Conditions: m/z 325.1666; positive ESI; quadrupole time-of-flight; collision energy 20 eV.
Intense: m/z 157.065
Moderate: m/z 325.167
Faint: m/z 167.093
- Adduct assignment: [M+H]+
- Formulas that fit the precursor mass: C12H26Cl2N6 (-0.9 ppm), C18H20N4O2 (+2.2 ppm), C18H28OS2 (+3.6 ppm), C13H20F4N4O (+6.2 ppm), C17H24O6 (+6.3 ppm); 34 CHNOPSFCl formulas within 10 ppm
- Give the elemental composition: C18H20N4O2
- Label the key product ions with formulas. 157.065 C11H9O+
- In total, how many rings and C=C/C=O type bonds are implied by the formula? 11
- Top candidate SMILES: n1c(C2CCCCN2C(=O)c2ccc3c(c2)CCC=C3)[nH][nH]c1=O
